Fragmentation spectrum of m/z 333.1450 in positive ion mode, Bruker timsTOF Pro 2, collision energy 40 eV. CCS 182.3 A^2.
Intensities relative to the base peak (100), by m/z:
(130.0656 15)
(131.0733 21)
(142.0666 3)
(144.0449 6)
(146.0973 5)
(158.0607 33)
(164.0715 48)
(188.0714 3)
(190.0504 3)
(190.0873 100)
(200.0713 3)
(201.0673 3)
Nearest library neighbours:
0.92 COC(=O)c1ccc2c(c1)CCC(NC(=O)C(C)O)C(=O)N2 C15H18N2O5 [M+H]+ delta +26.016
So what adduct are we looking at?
[M+H]+
Give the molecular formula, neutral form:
C17H20N2O5
Peak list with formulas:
190.0873 C11H12NO2+, 164.0715 C9H10NO2+, 158.0607 C10H8NO+, 131.0733 C9H9N+, 130.0656 C9H8N+
Neutral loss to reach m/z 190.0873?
C6H9NO3
Unsaturation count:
9
Groups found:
ester; lactam; methoxy; carbamate; benzene ring
Enter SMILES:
c1cc(C(=O)OC)cc2c1NC(=O)C(NC(=O)OCC1CC1)CC2
